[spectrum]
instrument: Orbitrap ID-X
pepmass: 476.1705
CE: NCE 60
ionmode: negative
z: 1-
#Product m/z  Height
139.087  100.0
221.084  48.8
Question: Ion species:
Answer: [M-H]-
Question: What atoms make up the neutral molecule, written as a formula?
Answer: C22H28ClN5O5
Question: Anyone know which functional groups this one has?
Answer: carboxylic acid; amide; aniline nitrogen; nitrile; benzene ring; pyrrolidine; aryl chloride
Question: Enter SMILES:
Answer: CC(C)(C)C(NC(=O)c1ccc(N)c(Cl)c1)C(=O)N1CCCC1C(=O)NC(C#N)CC(=O)O
